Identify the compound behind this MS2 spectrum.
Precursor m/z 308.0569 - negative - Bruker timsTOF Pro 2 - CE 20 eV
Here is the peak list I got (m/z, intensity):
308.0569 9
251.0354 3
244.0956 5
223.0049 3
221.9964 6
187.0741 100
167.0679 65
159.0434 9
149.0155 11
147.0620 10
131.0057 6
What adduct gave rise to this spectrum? [M-H]-
So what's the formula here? C12H14F3NO3S
Structure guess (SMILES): CNC(=O)C(C)S(=O)(=O)Cc1cccc(C(F)(F)F)c1
Compound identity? N-methyl-2-{[3-(trifluoromethyl)phenyl]methanesulfonyl}propanamide
